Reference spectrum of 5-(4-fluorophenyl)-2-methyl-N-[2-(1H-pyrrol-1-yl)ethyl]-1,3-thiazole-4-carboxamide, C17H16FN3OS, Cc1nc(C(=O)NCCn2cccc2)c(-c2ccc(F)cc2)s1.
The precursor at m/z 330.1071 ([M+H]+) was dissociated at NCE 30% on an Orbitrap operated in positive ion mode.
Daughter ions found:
- 219.0388	2
- 220.0231	8
- 238.0334	100
- 263.0650	37
- 312.0970	49
